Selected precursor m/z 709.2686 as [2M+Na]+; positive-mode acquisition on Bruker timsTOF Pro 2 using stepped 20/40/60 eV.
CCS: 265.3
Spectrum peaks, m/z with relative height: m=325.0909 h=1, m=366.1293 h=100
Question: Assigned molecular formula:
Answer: C17H20F3NO3
